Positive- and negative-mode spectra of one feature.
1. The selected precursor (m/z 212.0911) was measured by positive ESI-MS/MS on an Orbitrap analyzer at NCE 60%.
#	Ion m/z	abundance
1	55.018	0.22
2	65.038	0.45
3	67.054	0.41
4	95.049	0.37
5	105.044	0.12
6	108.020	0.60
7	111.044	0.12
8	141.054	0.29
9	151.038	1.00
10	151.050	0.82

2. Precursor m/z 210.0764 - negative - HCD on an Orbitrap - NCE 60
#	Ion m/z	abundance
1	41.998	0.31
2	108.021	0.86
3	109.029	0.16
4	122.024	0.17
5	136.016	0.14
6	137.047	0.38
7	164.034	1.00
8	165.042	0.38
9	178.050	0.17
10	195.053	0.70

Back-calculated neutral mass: 211.0838 from 212.0911 as [M+H]+, 211.0837 from 210.0764 as [M-H]-.
Based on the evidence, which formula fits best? C10H13NO4
What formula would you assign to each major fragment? from the [M-H]- precursor, 195.053 C9H9NO4-; 165.042 C8H7NO3-; 164.034 C8H6NO3-; 137.047 C7H7NO2-; 108.021 C6H4O2-
Into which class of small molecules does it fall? Benzenoids > Phenols
Output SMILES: COc1cc(C(=O)NCCO)ccc1O
Name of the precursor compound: Bryonamide B
